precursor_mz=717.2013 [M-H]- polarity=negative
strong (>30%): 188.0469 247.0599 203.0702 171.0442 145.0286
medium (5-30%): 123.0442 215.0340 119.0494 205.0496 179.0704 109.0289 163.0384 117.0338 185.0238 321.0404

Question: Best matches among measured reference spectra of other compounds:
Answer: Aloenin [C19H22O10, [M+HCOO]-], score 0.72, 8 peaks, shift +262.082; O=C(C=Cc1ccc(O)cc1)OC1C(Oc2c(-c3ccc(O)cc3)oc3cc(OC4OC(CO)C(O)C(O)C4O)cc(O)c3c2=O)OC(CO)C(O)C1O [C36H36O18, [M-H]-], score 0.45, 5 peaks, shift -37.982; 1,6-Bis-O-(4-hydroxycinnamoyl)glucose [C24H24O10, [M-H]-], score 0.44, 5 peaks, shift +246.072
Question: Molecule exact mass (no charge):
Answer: 718.2109
Question: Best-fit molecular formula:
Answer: C34H38O17
Question: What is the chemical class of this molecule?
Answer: Organic oxygen compounds > Organooxygen compounds
Question: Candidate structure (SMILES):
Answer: COc1cc(-c2c(C)cc(OC3OC(CO)C(O)C(O)C3O)cc2OC2OC(CO)C(O)C(O)C2OC(=O)C=Cc2ccc(O)cc2)oc(=O)c1
Question: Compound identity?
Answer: Aloenin B
Question: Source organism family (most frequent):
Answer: Asphodelaceae
Question: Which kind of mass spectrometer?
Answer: Orbitrap ID-X
Question: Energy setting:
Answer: NCE 60
